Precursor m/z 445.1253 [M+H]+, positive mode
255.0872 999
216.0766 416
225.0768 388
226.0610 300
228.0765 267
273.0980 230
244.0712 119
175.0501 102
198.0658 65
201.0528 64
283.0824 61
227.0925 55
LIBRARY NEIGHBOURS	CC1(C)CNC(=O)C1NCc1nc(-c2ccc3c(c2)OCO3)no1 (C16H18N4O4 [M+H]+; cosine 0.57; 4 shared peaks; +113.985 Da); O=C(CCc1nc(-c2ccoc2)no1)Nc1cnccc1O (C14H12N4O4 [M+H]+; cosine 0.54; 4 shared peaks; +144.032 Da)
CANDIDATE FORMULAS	C22H16N6O5 (-0.4 ppm), C15H19ClF2N10S (+2.0 ppm), C19H23ClF2N4O2S (-4.1 ppm), C12H17ClF4N10O2 (+4.4 ppm), C21H27F2O2PS2 (+5.0 ppm); 157 CHNOPSFCl formulas within 5 ppm
FORMULA	C22H16N6O5
SMILES	COc1ccc(-n2ncc3c(=O)n(Cc4nc(-c5ccc6c(c5)OCO6)no4)cnc32)cc1
INSTRUMENT	Orbitrap ID-X
COLLISION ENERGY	NCE 45
